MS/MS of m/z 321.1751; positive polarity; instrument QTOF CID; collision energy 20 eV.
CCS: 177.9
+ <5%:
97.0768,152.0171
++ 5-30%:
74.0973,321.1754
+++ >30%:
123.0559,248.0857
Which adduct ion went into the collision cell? [M+H]+. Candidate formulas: C11H19F3N8 (-2.0 ppm), C16H24N4OS (+2.3 ppm), C21H21FN2 (-3.3 ppm), C18H25ClN2O (+7.1 ppm), C16H21FN4O2 (+9.3 ppm); 27 CHNOPSFCl formulas within 10 ppm. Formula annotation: C16H24N4OS. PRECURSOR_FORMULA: C16H25N4OS+. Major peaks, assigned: 248.0857 C12H14N3OS+, 123.0559 C6H7N2O+, 97.0768 C5H9N2+, 74.0973 C4H12N+. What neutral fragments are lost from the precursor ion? C4H11N (diethylamine) to 248.0857. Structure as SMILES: CCN(CC)C(CNC(=O)c1c(C)cnn1C)c1ccsc1.
